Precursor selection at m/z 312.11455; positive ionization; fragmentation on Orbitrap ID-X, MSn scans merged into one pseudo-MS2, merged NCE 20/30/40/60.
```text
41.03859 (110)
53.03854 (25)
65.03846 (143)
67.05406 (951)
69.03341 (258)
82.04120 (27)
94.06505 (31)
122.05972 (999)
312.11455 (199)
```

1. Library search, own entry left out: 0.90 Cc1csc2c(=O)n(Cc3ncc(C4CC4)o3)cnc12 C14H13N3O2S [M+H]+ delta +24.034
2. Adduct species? [M+H]+
3. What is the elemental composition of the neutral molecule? C17H14FN3O2
4. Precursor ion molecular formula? C17H15FN3O2+
5. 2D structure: n1(Cc2ncc(C3CC3)o2)nc(-c2ccccc2F)ccc1=O
